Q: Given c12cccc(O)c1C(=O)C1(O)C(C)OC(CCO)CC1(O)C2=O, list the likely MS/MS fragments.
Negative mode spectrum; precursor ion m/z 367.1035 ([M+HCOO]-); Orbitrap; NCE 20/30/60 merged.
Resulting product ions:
321.0956 100
229.0493 49
189.0195 27
149.0604 27
134.0372 41
